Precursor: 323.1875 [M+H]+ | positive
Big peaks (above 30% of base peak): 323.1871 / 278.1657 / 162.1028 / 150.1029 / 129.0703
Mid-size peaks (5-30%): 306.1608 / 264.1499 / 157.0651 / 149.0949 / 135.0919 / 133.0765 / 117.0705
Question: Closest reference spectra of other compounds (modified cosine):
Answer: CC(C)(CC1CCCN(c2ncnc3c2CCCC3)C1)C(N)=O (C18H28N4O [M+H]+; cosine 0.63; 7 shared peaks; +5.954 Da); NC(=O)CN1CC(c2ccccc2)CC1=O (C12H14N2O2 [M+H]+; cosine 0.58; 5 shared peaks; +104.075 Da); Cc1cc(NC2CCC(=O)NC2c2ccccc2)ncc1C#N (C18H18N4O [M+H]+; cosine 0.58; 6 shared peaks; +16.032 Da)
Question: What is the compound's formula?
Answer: C19H22N4O
Question: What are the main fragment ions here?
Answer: 278.1657 C18H20N3+, 162.1028 C9H12N3+, 129.0703 C10H9+
Question: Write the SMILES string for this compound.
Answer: Cc1cc(N2CCc3c(CC(N)=O)cccc3C2)nc(C2CC2)n1
Question: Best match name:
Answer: 2-[2-(2-cyclopropyl-6-methylpyrimidin-4-yl)-1,2,3,4-tetrahydroisoquinolin-5-yl]acetamide
Question: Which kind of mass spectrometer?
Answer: Bruker timsTOF Pro 2
Question: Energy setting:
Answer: 40 eV
Question: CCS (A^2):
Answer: 183.2
